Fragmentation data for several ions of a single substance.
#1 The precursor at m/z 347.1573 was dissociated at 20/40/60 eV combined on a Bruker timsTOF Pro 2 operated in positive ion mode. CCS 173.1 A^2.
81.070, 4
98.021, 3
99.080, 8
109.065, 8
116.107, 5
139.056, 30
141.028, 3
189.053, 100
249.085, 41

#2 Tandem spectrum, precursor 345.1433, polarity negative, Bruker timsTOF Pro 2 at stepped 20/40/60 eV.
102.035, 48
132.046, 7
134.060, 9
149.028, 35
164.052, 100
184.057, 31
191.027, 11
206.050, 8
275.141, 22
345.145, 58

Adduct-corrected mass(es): 346.1500 from 347.1573 as [M+H]+; 346.1506 from 345.1433 as [M-H]-.
- Formula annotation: C16H21F3N2O3
- Can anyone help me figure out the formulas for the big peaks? from the [M+H]+ precursor, 249.085 C10H12F3N2O2+, 189.053 C9H8F3O+, 116.107 C6H14NO+, 109.065 C7H9O+, 99.080 C6H11O+
- Any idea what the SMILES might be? COc1ccc(C(NC(=O)NC2(C)CCOCC2)C(F)(F)F)cc1
- Name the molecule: 1-(4-methyloxan-4-yl)-3-[2,2,2-trifluoro-1-(4-methoxyphenyl)ethyl]urea
